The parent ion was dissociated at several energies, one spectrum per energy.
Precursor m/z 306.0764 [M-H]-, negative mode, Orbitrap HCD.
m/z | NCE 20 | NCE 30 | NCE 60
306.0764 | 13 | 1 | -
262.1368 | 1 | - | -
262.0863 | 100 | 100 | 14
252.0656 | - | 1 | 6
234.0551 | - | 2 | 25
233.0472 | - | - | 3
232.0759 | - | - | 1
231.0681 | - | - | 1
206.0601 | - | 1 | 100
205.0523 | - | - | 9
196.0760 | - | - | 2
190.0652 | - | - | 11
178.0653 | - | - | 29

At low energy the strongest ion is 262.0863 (C17H12NO2-), but at high energy 206.0601 (C14H8NO-) outgrows it.
fragments: 262.0863 C17H12NO2-; 234.0551 C15H8NO2-; 206.0601 C14H8NO-; 190.0652 C14H8N-
formula: C18H13NO4
smiles: O=C(O)c1cc(-c2ccc3c(c2)OCCO3)nc2ccccc12
name: 2-(2,3-dihydro-1,4-benzodioxin-6-yl)quinoline-4-carboxylic acid
